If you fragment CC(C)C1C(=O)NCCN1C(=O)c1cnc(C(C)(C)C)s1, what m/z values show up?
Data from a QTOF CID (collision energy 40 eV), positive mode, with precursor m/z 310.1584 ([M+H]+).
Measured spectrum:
peaks = {211.090: (999, "C10H15N2OS+"), 168.048: (366, "C8H10NOS+"), 141.061: (320, "C7H11NS+"), 140.054: (216, "C7H10NS+"), 196.067: (139, "C9H12N2OS+"), 155.029: (139, "C6H7N2OS+"), 154.032: (67, "C7H8NOS+"), 310.159: (49, "C15H24N3O2S+")}
